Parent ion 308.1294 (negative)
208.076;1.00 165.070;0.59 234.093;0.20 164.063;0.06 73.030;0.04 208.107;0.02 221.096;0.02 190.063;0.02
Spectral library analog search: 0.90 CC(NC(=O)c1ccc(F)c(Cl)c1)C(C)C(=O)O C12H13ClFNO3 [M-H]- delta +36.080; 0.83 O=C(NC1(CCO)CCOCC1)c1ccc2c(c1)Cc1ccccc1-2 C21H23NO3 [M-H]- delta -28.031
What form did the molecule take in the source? [M-H]-
Molecular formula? C19H19NO3
Major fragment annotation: 234.093 C16H12NO-, 208.076 C14H10NO-, 165.070 C13H9-
Substructures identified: carboxylic acid, amide, benzene ring
Structural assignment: c1cc(C(=O)NC(C)C(C)C(=O)O)cc2c1-c1ccccc1C2
Which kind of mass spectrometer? Bruker timsTOF Pro 2
Which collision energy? 40 eV
Collision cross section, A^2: 183.3
